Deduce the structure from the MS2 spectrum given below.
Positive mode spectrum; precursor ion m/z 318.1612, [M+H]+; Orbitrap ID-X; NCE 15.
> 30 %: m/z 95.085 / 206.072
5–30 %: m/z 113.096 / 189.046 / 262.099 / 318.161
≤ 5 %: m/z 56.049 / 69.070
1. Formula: C17H20FN3O2
2. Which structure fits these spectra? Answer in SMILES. CC1(C)CC(NC(=O)c2cnn(-c3ccccc3F)c2)CCO1
